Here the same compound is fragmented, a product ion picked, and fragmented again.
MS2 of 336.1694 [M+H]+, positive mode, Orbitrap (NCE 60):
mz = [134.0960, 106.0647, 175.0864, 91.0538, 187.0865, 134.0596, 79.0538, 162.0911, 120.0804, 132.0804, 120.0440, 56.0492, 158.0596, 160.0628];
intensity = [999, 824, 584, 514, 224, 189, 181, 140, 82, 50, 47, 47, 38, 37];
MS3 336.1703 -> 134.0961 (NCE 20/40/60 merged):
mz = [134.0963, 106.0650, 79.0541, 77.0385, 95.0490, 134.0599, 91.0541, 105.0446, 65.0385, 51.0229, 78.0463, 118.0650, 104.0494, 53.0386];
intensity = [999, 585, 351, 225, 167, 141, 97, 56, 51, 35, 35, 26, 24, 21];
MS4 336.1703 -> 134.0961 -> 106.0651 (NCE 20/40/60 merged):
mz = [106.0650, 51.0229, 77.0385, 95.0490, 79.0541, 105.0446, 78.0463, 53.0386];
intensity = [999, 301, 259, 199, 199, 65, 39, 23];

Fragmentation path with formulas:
C20H22N3O2+ -(C11H10N2O2)-> C9H12N+ -(C2H4)-> C7H8N+
Q: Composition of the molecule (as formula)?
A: C20H21N3O2
Q: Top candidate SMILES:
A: c12ccccc1c(OCC(=O)N(CC)c1ccccc1)nc(CC)n2
Q: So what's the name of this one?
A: N-ethyl-2-[(2-ethylquinazolin-4-yl)oxy]-N-phenylacetamide
